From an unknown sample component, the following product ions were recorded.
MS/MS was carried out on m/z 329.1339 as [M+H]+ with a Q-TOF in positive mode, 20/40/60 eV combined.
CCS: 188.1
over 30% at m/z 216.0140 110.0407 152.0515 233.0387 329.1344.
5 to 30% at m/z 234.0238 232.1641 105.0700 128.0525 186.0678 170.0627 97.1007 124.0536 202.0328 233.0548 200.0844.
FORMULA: C15H21FN2O3S
SMILES: CC(=O)Nc1cc(S(=O)(=O)NC2CCC(C)CC2)ccc1F
